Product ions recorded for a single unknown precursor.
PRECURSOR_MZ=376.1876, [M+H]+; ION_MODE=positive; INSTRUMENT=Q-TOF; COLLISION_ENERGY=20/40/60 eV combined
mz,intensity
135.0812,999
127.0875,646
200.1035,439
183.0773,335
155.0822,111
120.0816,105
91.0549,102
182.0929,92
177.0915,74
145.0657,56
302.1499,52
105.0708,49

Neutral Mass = 375.1794
Precursor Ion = C19H26N3O5+
Diagnostic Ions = 91.0549 = benzyl/tropylium
Formula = C19H25N3O5
Rdbe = 9
Smiles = CCN1CCN(CC(=O)NC(CC(=O)OC)c2ccc(C)cc2)C(=O)C1=O
